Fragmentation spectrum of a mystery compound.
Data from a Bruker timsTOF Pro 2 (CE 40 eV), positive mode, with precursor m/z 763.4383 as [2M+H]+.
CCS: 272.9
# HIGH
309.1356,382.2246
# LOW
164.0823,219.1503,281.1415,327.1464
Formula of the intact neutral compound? C21H27N5O2
Top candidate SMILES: Cc1ccc(NCc2cc(-c3cnn(C)c3C)no2)cc1C(=O)N(C)C(C)C
